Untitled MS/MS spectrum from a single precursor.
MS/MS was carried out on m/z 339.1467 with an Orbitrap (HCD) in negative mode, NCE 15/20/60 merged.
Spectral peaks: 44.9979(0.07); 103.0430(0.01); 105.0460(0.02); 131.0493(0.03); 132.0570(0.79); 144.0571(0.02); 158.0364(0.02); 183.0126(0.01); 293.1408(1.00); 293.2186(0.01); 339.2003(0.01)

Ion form [M+HCOO]-; neutral M computed as 339.1467 - 44.9982 = 294.1485.
There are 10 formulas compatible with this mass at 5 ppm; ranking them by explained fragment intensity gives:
C17H18N4O +1.5 ppm, 99%
C14H19FN4O2 -2.4 ppm, 99%
C9H20ClFN8 +0.5 ppm, 57%
Tie-break: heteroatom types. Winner C17H18N4O (+1.5 ppm, RDBE 11); runner-up C14H19FN4O2 needs more element kinds.
Diagnostic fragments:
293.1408 C17H17N4O-, loss of formic acid from the adduct (CH2O2)
132.0570 C7H6N3-, loss of C11H13NO3
Structure: CC(CNC(=O)Nc1ccc2[nH]ncc2c1)c1ccccc1 (C17H18N4O).
